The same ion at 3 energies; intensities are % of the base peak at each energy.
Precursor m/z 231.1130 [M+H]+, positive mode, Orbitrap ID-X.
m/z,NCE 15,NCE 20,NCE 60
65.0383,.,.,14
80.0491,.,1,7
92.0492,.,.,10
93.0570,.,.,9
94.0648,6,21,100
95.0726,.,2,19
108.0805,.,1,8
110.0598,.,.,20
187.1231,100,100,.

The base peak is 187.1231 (C12H15N2+) when the collision energy is low and 94.0648 (C6H8N+) when it is high.
formula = C13H14N2O2
smiles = Cc1cc(C(=O)O)c(C)n1Cc1ccccn1
name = 2,5-dimethyl-1-(pyridin-2-ylmethyl)-1H-pyrrole-3-carboxylic acid
